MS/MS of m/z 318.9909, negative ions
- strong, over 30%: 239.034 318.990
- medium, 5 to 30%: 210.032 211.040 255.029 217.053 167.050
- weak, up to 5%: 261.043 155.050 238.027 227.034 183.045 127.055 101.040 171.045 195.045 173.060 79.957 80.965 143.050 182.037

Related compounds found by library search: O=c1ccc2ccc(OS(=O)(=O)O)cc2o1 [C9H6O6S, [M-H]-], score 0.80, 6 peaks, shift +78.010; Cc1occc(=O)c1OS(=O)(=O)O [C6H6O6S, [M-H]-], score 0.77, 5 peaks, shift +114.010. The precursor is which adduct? [M-H]-. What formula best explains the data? C14H8O7S. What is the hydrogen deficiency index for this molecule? 11. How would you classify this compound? Benzenoids > Anthracenes > Anthraquinones. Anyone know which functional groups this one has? ketone; phenol; sulfonic acid; benzene ring. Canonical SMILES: O=C1c2ccccc2C(=O)c2c1cc(S(=O)(=O)O)c(O)c2O. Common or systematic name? 3-Alizarinsulfonic acid. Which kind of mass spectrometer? Orbitrap ID-X, MSn scans merged into one pseudo-MS2. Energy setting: NCE 20/40/45/60 merged.
